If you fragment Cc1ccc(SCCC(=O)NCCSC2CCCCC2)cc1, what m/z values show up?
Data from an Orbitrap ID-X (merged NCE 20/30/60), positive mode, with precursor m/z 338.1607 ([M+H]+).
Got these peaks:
s (30-100%)	61.0105 / 83.0853 / 98.0599 / 123.0261 / 137.0419 / 143.0889 / 179.0526 / 222.0950 / 256.0827
m (5-30%)	55.0540 / 78.0371 / 338.1596
